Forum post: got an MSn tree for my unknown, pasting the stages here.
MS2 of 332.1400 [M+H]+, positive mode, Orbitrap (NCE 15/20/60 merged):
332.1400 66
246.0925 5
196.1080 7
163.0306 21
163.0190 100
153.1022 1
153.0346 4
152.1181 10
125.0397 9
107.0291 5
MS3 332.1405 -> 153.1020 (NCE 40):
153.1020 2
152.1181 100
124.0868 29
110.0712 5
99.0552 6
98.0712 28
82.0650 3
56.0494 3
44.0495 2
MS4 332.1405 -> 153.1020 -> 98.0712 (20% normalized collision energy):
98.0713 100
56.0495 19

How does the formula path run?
C17H19FN3O3+ -(C9H6FNO2)-> C8H13N2O+
FORMULA	C17H18FN3O3
NAME	1-[1-(7-fluoro-1-benzofuran-4-carbonyl)piperidin-3-yl]imidazolidin-2-one
SMILES	O=C(c1ccc(F)c2occc12)N1CCCC(N2CCNC2=O)C1
